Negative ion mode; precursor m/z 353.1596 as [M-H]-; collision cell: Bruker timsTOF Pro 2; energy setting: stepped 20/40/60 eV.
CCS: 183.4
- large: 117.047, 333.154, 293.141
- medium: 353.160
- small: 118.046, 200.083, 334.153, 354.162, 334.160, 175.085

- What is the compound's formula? C17H21F3N4O
- Fragment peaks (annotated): 333.154 C17H19F2N4O-, 293.141 C17H17N4O-, 118.046 C5H6F2N-
- Which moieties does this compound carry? urea, benzene ring, piperidine, imidazole, trifluoromethyl
- Molecular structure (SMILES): O=C(NCCCn1cnc2ccccc21)N1CCCC(C(F)(F)F)C1
- Putative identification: N-[3-(1H-1,3-benzodiazol-1-yl)propyl]-3-(trifluoromethyl)piperidine-1-carboxamide
